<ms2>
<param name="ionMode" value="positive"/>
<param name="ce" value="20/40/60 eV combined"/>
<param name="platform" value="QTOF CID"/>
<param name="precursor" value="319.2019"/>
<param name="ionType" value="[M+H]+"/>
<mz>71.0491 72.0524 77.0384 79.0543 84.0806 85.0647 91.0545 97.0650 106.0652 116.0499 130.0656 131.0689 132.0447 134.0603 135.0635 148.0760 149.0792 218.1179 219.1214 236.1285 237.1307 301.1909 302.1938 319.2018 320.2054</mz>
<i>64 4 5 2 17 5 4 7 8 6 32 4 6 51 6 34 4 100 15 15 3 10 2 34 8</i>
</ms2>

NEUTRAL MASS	318.1943
FORMULA	C18H26N2O3
FRAGMENTS	218.1179 C13H16NO2+, 134.0603 C8H8NO+, 71.0491 C4H7O+
GROUPS	amide; alcohol; aniline nitrogen; benzene ring; pyrrolidine
SMILES	O=C(c1ccccc1NCCC1CCCO1)N1CCCC1CO
